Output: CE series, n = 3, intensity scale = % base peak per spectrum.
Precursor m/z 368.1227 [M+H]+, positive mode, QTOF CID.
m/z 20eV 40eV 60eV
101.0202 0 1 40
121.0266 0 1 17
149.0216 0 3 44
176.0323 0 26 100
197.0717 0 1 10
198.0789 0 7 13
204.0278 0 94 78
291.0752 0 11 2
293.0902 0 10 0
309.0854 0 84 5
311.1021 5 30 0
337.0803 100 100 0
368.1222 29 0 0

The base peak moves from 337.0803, C16H12F3N2O3+, at the lowest energy to 176.0323, C7H5F3NO+, at the highest.
1. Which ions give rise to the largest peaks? 337.0803 C16H12F3N2O3+; 311.1021 C15H14F3N2O2+; 309.0854 C15H12F3N2O2+; 293.0902 C15H12F3N2O+; 204.0278 C8H5F3NO2+; 198.0789 C12H10N2O+; 176.0323 C7H5F3NO+
2. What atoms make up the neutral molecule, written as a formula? C17H16F3N3O3
3. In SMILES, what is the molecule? CNC(=O)c1ccc(C)c(NC(=O)c2ccnc(OCC(F)(F)F)c2)c1
4. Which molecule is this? N-[2-methyl-5-(methylcarbamoyl)phenyl]-2-(2,2,2-trifluoroethoxy)pyridine-4-carboxamide
